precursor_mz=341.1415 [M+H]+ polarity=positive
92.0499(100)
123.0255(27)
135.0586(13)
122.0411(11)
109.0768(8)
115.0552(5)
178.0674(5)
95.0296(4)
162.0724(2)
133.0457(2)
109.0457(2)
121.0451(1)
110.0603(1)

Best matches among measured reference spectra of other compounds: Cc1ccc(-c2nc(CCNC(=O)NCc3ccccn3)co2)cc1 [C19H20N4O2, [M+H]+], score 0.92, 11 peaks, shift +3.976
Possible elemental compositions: C20H21ClN2O (-0.1 ppm), C13H20F4N4S (-0.8 ppm), C18H17FN4O2 (+2.0 ppm), C13H20N6O3S (+7.2 ppm); 63 CHNOPSFCl formulas within 10 ppm
Which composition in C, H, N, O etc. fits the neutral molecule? C18H17FN4O2
Determine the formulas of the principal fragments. 178.0674 C10H9FNO+; 95.0296 C6H4F+; 92.0499 C6H6N+
Are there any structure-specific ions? 109.0457 = fluorobenzyl
Any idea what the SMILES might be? O=C(NCCc1coc(-c2ccc(F)cc2)n1)NCc1ccccn1
Instrument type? Bruker timsTOF Pro 2
Collision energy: 60 eV
CCS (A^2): 175.2
